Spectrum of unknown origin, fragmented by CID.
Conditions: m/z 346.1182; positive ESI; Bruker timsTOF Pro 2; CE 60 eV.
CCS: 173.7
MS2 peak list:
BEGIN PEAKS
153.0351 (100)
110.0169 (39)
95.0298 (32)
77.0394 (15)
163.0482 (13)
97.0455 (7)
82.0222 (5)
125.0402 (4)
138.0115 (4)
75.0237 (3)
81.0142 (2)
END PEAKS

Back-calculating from [M+H]+, 346.1182 - 1.0073 yields a neutral mass of 345.1109 Da.
Accurate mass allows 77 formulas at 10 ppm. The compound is C15H15F4N3O2 (+2.6 ppm, 8 rings plus double bonds).
What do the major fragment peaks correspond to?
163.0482 C6H6F3N2+, loss of C9H10FNO2
153.0351 C8H6FO2+, loss of C7H10F3N3
125.0402 C7H6FO+, loss of C8H10F3N3O
Structure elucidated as c1cc(OC)cc(F)c1C(=O)N(C)Cc1nccn1CC(F)(F)F; its formula is C15H15F4N3O2.
